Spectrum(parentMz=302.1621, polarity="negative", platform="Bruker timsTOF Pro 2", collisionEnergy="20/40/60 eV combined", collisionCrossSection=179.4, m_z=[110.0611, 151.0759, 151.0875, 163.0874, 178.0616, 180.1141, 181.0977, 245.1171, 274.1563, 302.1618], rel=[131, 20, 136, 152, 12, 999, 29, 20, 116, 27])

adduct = [M-H]-
neutral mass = 303.1695
formula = C15H21N5O2
fragments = 274.1563 C15H20N3O2-, 180.1141 C9H14N3O-, 163.0874 C9H11N2O-, 151.0875 C8H11N2O-, 110.0611 C6H8NO-
smiles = CCc1n[nH]c(=O)c(CNC(=O)C2CCC3(C2)N=N3)c1CC
name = N-[(5,6-diethyl-3-oxo-2,3-dihydropyridazin-4-yl)methyl]-1,2-diazaspiro[2.4]hept-1-ene-5-carboxamide
